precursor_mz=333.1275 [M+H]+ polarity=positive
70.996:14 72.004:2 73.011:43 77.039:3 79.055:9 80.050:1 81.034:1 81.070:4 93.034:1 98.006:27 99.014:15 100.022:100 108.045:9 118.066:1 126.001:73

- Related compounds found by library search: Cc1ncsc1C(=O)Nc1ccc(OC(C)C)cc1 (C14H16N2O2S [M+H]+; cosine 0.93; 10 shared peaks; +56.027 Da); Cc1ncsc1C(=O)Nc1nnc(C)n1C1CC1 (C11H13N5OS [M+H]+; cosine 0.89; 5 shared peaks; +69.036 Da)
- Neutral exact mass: 332.1195
- Write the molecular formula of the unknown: C17H20N2O3S
- Assign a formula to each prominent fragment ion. 126.001 C5H4NOS+, 108.045 C6H6NO+, 100.022 C4H6NS+, 99.014 C4H5NS+, 98.006 C4H4NS+
- Key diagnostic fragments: 77.039 = phenyl
- Which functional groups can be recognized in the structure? amide, alcohol, benzene ring, thiazole
- Structure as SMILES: Cc1ncsc1C(=O)Nc1ccc(OC2CCCCC2O)cc1
- Instrument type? Bruker timsTOF Pro 2
- Collision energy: 60 eV
- CCS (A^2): 184.3
